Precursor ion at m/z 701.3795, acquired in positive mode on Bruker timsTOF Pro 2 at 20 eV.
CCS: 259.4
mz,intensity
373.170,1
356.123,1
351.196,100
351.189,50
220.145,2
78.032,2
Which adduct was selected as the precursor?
[2M+H]+
Identify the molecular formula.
C19H22N6O
Write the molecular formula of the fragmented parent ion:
C38H45N12O2+
For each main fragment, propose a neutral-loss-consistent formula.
351.196 C19H23N6O+
Propose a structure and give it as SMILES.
Cn1ccnc1C1C(CNc2cccnc2C#N)CCC(=O)N1C1CC1
